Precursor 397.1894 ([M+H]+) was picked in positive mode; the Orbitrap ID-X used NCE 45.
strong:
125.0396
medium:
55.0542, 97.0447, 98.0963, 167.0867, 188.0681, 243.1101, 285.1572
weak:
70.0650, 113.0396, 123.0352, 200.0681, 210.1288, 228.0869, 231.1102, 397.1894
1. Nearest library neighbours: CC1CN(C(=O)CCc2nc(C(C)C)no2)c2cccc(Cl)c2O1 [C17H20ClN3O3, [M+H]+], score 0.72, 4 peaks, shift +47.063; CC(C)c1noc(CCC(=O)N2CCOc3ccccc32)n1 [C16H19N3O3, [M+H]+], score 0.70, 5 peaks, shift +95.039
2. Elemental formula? C21H24F4N2O
3. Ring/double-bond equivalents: 9
4. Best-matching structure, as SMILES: Fc1ccc(OCCCCN2CCN(c3cccc(C(F)(F)F)c3)CC2)cc1
